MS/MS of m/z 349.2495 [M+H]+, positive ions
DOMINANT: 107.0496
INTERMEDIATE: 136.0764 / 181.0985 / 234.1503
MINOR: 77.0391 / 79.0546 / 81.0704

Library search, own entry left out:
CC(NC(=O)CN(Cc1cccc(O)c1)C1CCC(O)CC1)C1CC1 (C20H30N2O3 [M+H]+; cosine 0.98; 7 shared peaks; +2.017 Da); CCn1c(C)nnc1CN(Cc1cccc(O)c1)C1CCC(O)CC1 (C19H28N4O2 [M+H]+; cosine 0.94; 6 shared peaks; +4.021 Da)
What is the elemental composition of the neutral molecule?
C20H32N2O3
Which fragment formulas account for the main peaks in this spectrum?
234.1503 C14H20NO2+, 181.0985 C9H13N2O2+, 136.0764 C8H10NO+, 107.0496 C7H7O+, 81.0704 C6H9+, 77.0391 C6H5+
Fingerprint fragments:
77.0391 = phenyl
Proposed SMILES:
c1cc(O)cc(CN(CC(=O)NC(C)(C)CC)C2CCC(O)CC2)c1
Instrument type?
Bruker timsTOF Pro 2
CE:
40 eV
CCS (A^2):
191.6
